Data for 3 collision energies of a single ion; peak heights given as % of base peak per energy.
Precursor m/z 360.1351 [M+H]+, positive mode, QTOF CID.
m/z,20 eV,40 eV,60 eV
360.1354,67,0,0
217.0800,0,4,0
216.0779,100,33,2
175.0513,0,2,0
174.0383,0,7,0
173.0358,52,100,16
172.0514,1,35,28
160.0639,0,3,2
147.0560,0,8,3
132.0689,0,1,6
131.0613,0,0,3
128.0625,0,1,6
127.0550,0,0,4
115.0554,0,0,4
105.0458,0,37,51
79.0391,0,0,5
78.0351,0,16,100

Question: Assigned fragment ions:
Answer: 216.0779 C11H10N3O2+; 173.0358 C9H5N2O2+; 172.0514 C9H6N3O+
Question: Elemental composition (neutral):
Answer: C21H17N3O3
Question: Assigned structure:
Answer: O=C(NCCOc1ccc2ccccc2c1)c1cnc2ccccn2c1=O
